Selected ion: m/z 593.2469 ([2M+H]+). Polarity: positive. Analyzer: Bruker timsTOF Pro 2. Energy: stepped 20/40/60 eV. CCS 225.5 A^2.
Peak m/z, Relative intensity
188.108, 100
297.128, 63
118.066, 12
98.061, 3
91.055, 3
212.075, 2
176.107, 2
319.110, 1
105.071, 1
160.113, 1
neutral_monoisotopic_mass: 296.1195. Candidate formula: C14H20N2O3S. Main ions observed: 188.108 C12H14NO+, 118.066 C8H8N+. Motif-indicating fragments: 91.055 = benzyl/tropylium. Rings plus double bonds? 6. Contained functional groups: lactam; sulfonamide; benzene ring. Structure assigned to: N-({4-[(2-oxopyrrolidin-1-yl)methyl]phenyl}methyl)ethane-1-sulfonamide. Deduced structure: CCS(=O)(=O)NCc1ccc(CN2CCCC2=O)cc1.
